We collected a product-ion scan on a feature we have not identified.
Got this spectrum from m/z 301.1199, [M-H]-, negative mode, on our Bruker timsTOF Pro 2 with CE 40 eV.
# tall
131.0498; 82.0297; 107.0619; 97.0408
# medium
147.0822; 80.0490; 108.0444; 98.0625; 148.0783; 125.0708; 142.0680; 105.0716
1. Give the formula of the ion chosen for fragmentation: C16H17N2O4-
2. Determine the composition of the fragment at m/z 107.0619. C6H7N2-
3. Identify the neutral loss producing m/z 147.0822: C6H6N2O3
4. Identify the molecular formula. C16H18N2O4
5. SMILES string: CCc1cc(CNC(=O)CCc2ccc(C(=O)O)cc2)on1
